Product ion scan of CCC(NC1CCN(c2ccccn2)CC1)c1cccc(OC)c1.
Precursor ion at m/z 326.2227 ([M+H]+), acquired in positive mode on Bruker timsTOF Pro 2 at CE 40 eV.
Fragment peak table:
major: 121.065 | moderate: 91.055, 107.061, 149.097, 161.108 | minor: 133.076
CCS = 178.3
